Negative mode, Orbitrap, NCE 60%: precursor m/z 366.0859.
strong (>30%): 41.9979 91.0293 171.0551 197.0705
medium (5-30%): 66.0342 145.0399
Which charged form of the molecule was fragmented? [M+Cl]-. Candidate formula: C16H17N3O5. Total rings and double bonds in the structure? 10. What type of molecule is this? Pyrimidine nucleosides / Pyrimidine 2-deoxyribonucleosides. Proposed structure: O=C(Nc1ccn(C2CC(O)C(CO)O2)c(=O)n1)c1ccccc1. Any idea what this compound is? N4-Benzoyl-2'-deoxycytidine.
